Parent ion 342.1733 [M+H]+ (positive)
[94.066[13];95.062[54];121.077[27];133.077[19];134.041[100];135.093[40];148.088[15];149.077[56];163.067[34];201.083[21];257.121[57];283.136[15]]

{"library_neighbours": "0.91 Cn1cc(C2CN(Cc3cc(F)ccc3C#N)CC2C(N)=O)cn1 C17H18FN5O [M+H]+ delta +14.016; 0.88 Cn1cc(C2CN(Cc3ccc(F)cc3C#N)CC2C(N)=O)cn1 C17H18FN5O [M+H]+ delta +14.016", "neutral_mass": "341.1652", "candidate_formulas": "C17H27NO4S (-0.2 ppm), C18H20FN5O (+2.4 ppm), C18H23N5S (-4.1 ppm), C15H26F3NO2S (+7.0 ppm), C16H30Cl2FNO (-8.3 ppm); 37 CHNOPSFCl formulas within 10 ppm", "formula": "C18H20FN5O", "fragments": "283.136 C16H16FN4+; 257.121 C14H14FN4+; 201.083 C12H10FN2+; 163.067 C9H8FN2+; 134.041 C8H5FN+", "groups": "amide, tertiary amine, nitrile, benzene ring, pyrrolidine, pyrazole, aryl fluoride", "name": "(3R,4S)-1-[(2-cyano-5-fluorophenyl)methyl]-N-methyl-4-(1-methyl-1H-pyrazol-4-yl)pyrrolidine-3-carboxamide", "smiles": "O=C(NC)C1CN(Cc2cc(F)ccc2C#N)CC1c1cnn(C)c1", "instrument": "Bruker timsTOF Pro 2", "collision_energy": "40 eV", "ccs": "183.6"}
